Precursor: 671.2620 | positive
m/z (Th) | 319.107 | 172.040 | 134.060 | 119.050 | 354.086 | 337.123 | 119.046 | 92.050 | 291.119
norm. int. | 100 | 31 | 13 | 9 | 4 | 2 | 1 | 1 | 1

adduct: [2M+H]+
neutral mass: 335.1270
formula: C19H17N3O3
fragments: 319.107 C19H15N2O3+, 172.040 C10H6NO2+, 134.060 C8H8NO+, 119.050 C8H7O+
smiles: CN(Cc1cccc(C(N)=O)c1)C(=O)c1ccc(-c2cnco2)cc1
instrument: Bruker timsTOF Pro 2
collision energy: 60 eV
ccs: 254.3
